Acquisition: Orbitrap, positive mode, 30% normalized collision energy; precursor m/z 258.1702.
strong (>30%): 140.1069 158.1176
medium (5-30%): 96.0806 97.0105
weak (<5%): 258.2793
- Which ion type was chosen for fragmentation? [M+H]+
- Top-ranked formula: C13H23NO4
- What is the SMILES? CC(C)(C)OC(=O)N1CCCC(CCC(=O)O)C1
